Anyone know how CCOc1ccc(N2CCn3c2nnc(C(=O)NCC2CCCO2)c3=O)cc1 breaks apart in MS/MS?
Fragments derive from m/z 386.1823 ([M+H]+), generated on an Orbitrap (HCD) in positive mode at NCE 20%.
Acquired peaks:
	85.0647 (3) <C5H9O+>
	284.1146 (4) <C14H14N5O2+>
	303.1092 (24)
	368.1716 (3) <C19H22N5O3+>
	386.1826 (100) <C19H24N5O4+>
